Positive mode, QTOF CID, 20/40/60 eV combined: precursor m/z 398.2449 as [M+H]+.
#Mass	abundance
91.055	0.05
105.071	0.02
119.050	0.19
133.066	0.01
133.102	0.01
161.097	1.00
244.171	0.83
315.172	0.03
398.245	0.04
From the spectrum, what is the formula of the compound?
C23H31N3O3
Major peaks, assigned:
244.171 C16H22NO+, 161.097 C11H13O+, 119.050 C8H7O+
Structure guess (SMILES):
CC1(C)Cc2cccc(CN3CCCCC3c3nnc(C4CCOCC4)o3)c2O1
